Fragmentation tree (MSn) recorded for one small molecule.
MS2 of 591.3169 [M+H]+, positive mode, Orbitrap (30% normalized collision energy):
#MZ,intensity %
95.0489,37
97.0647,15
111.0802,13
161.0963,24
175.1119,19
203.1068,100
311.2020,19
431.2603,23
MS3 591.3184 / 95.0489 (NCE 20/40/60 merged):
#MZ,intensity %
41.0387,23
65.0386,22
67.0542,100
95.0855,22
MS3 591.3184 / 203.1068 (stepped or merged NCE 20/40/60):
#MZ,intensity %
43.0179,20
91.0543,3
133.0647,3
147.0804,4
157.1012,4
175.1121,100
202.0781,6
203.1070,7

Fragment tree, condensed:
C32H47O10+, minus C26H40O9 gives C6H7O+
C32H47O10+, minus C19H32O8 gives C13H15O2+
FORMULA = C32H46O10
SMILES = CC(=O)OC(C)(C)C=CC(=O)C(C)(O)C1C(O)CC2(C)C3CC=C(C(C)(C)C(=O)O)C(CC(=O)O)C3(C)C(=O)CC12C
